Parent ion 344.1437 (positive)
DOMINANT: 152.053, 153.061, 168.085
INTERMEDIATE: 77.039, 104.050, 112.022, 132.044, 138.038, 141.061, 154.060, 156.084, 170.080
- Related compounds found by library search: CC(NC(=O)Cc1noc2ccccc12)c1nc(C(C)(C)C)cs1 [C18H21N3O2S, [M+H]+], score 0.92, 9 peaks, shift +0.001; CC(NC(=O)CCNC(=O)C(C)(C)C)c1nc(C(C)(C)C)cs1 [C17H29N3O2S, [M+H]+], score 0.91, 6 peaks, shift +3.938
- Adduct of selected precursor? [M+H]+
- So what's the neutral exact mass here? 343.1354
- Identify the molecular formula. C18H21N3O2S
- Annotated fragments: 168.085 C9H14NS+, 153.061 C8H11NS+, 152.053 C8H10NS+, 138.038 C7H8NS+, 112.022 C5H6NS+
- Class-specific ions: 77.039 = phenyl
- Notes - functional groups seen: amide; benzene ring; thiazole
- SMILES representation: CC(C)(C)c1csc(CCNC(=O)Cc2noc3ccccc23)n1
- Instrument: Bruker timsTOF Pro 2
- Energy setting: 60 eV
- CCS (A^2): 184.1
